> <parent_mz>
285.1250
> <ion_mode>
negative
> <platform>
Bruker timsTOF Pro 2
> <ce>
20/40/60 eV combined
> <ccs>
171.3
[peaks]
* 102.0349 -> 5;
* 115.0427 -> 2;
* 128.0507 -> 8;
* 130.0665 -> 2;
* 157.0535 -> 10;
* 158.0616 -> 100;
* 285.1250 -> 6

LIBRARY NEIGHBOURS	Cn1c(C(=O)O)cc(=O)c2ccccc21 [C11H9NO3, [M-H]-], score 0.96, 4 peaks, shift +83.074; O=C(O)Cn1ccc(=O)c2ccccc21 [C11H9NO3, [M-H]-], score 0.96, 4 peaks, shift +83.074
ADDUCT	[M-H]-
FORMULA	C16H18N2O3
PRECURSOR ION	C16H17N2O3-
RDBE	9
SMILES	Cn1c(C(=O)NCC2CCCO2)cc(=O)c2ccccc21
